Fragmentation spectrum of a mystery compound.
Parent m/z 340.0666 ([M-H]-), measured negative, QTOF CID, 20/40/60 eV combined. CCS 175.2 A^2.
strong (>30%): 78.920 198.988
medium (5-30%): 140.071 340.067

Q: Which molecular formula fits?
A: C14H20BrN3O2
Q: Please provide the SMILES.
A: C1(NC(=O)Nc2cnc(C)c(Br)c2C)CCCCC1O
